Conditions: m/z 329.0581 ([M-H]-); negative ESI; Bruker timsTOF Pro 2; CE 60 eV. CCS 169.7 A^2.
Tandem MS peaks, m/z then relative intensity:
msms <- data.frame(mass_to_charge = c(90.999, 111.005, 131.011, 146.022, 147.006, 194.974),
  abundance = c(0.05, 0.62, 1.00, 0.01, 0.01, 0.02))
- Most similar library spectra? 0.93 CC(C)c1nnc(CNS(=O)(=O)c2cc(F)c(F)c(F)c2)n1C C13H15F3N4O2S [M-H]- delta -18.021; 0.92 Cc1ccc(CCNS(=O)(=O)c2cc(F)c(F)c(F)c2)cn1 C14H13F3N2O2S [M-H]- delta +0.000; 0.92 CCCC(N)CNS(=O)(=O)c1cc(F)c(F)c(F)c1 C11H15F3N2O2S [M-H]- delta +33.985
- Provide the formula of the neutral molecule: C14H13F3N2O2S
- Detected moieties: primary amine; sulfonamide; benzene ring; aryl fluoride
- What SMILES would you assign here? NC(CNS(=O)(=O)c1cc(F)c(F)c(F)c1)c1ccccc1
- Identify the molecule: N-(2-amino-2-phenylethyl)-3,4,5-trifluorobenzene-1-sulfonamide
